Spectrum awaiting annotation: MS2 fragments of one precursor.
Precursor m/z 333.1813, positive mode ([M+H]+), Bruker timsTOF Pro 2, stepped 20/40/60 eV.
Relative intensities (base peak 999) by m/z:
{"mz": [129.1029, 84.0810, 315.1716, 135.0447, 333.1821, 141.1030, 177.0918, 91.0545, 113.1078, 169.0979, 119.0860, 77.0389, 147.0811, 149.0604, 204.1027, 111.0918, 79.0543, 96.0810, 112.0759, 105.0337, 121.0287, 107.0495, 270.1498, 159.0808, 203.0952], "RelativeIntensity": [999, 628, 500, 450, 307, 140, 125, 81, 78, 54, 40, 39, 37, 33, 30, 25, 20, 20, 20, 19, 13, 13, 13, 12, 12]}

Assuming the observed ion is [M+H]+, M is 333.1813 - 1.0073 = 332.1740 Da.
Against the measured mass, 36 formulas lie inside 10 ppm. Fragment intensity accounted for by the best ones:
C11H24N8O2S -0.8 ppm, 98%
C18H24N2O4 +1.3 ppm, 100%
C11H21FN8O3 +5.9 ppm, 85%
C14H20N8O2 +9.3 ppm, 85%
Equal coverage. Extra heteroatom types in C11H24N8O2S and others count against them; C18H24N2O4 stands (+1.3 ppm, RDBE 8).
Here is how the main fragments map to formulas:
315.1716 C18H23N2O3+, loss of water (H2O)
177.0918 C11H13O2+, loss of C7H12N2O2
169.0979 C8H13N2O2+, loss of C10H12O2
141.1030 C7H13N2O+, loss of C11H12O3
135.0447 C8H7O2+, loss of C10H18N2O2
129.1029 C6H13N2O+, loss of C12H12O3
113.1078 C6H13N2+, loss of C12H12O4
91.0545 C7H7+, loss of C11H18N2O4; benzyl/tropylium
84.0810 C5H10N+, loss of C13H15NO4
Observed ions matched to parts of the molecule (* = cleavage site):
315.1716 *c1c(CC(*)(C)C)cccc1OCC(=O)NC1CCCCNC1=O
177.0918 *COc1cccc2c1OC(C)(C)C2
169.0979 *CC(=O)NC1CCCCNC1=O
129.1029 *NC1CCCCNC1=O
Structure: CC1(C)Cc2cccc(OCC(=O)NC3CCCCNC3=O)c2O1 (C18H24N2O4).
The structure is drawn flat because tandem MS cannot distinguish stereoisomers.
